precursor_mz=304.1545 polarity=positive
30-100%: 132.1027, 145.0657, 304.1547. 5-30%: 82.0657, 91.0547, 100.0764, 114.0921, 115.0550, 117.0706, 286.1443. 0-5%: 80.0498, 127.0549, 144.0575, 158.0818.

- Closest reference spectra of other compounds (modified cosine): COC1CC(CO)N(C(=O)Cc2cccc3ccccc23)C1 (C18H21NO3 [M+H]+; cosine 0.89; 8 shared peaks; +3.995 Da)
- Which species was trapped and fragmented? [M+H]+
- Monoisotopic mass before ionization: 303.1471
- Elemental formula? C17H21NO4
- The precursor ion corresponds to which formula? C17H22NO4+
- Mass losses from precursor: H2O (water) to 286.1443
- Structure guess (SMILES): COC1CC(CO)N(C(=O)Cc2c(C)oc3ccccc23)C1
- State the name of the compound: 1-[(2S,4S)-2-(hydroxymethyl)-4-methoxypyrrolidin-1-yl]-2-(2-methyl-1-benzofuran-3-yl)ethan-1-one
- Which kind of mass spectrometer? Bruker timsTOF Pro 2
- Which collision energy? 20/40/60 eV combined
- CCS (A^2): 168.4
